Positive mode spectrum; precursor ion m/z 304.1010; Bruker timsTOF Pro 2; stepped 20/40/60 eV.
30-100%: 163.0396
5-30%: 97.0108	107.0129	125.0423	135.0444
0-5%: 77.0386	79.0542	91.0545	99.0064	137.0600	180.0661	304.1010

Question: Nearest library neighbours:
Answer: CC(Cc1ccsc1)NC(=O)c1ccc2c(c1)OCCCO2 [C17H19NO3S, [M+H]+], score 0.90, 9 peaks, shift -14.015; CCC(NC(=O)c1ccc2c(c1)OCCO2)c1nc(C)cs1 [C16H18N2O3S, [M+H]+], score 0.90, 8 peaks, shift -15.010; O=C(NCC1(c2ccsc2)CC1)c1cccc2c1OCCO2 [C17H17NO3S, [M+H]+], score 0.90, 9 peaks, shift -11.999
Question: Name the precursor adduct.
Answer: [M+H]+
Question: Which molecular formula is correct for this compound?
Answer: C16H17NO3S
Question: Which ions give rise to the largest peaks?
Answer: 163.0396 C9H7O3+, 135.0444 C8H7O2+, 125.0423 C7H9S+, 107.0129 C6H3O2+, 97.0108 C5H5S+
Question: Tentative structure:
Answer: CC(Cc1ccsc1)NC(=O)c1ccc2c(c1)OCCO2
